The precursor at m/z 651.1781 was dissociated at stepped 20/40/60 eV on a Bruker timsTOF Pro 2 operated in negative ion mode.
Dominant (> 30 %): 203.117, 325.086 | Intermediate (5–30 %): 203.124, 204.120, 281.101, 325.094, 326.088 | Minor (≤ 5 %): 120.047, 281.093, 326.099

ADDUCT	[2M-H]-
FORMULA	C14H18N2O5S
SMILES	CS(=O)(=O)N1CCC(CNC(=O)c2ccc(C(=O)O)cc2)C1
